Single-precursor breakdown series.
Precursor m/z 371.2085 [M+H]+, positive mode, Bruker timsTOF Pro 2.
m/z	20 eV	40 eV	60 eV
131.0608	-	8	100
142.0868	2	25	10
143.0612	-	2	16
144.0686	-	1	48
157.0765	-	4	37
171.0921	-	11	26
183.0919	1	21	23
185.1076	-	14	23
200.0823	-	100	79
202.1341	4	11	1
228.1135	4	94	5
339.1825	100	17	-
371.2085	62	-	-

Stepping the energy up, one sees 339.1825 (C19H23N4O2+) lose its lead to 131.0608 (C8H7N2+).
Question: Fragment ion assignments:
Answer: 339.1825 C19H23N4O2+; 228.1135 C13H14N3O+; 202.1341 C12H16N3+; 200.0823 C11H10N3O+; 185.1076 C12H13N2+; 183.0919 C12H11N2+; 171.0921 C11H11N2+; 157.0765 C10H9N2+
Question: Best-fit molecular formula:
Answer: C20H26N4O3
Question: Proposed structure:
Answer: COC(=O)N1CCCC(C(=O)N2CCC(c3c[nH]c4ncccc34)CC2)C1
